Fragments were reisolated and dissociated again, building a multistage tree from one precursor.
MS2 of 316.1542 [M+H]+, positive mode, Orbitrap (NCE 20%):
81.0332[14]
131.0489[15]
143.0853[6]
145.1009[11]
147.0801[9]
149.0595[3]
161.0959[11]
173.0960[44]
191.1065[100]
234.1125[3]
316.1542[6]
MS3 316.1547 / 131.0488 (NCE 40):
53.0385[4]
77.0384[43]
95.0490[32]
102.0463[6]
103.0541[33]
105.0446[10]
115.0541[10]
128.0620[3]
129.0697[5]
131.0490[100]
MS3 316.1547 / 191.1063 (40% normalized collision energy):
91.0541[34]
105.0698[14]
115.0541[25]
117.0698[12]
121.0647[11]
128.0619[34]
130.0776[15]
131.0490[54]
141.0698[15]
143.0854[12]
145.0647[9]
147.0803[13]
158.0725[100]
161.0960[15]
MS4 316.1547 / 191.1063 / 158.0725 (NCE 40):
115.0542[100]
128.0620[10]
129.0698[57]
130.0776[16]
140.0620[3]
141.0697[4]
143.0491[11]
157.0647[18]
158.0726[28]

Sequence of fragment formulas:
C18H22NO4+, minus C9H15NO3 gives C9H7O+
C18H22NO4+, minus C6H7NO2 gives C12H15O2+, minus CH5O gives C11H10O+
Based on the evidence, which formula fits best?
C18H21NO4
Translate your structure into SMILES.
COc1ccccc1C1(C(=O)NCc2ccco2)CCOCC1
